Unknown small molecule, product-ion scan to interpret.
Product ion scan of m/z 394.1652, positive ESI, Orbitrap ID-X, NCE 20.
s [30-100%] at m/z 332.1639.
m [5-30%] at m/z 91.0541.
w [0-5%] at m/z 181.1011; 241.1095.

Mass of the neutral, [M+H]+ basis: 394.1652 - 1.0073 = 393.1579 Da
Taking C23H23NO5 from the 53 candidates at 5 ppm (+0.8 ppm error, RDBE 13).
Given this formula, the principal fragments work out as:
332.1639 C22H22NO2+, loss of CH2O3
91.0541 C7H7+, loss of C16H17NO5; benzyl/tropylium
ID: NC(C(=O)O)C(O)c1ccc(OCc2ccccc2)c(OCc2ccccc2)c1  FORMULA: C23H23NO5
